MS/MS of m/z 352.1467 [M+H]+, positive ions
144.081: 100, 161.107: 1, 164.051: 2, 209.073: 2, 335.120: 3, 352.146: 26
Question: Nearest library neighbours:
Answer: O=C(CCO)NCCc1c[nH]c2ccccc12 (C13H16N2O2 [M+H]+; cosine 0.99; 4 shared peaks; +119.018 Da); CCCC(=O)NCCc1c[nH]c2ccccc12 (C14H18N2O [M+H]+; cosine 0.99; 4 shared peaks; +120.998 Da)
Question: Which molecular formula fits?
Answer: C20H18FN3O2
Question: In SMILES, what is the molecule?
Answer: O=C1CC(C(=O)NCCc2c[nH]c3ccccc23)c2ccc(F)cc2N1
Question: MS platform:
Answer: Bruker timsTOF Pro 2
Question: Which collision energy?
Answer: 20 eV
Question: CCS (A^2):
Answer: 175.3
